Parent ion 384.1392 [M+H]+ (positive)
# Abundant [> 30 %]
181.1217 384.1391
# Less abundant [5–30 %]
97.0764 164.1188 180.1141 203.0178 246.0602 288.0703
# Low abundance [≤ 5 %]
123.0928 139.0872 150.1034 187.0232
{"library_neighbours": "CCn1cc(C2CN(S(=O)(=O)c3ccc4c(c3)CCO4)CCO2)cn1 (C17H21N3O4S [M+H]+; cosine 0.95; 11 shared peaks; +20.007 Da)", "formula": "C17H22FN3O4S", "fragments": "288.0703 C12H15FNO4S+, 246.0602 C10H13FNO3S+, 203.0178 C8H8FO3S+, 97.0764 C5H9N2+", "rdbe": "8", "groups": "methoxy, sulfonamide, benzene ring, morpholine, pyrazole, aryl fluoride", "smiles": "CCn1cc(C2CN(S(=O)(=O)c3ccc(OC)c(F)c3C)CCO2)cn1", "instrument": "Bruker timsTOF Pro 2", "collision_energy": "20 eV", "ccs": "187.2"}
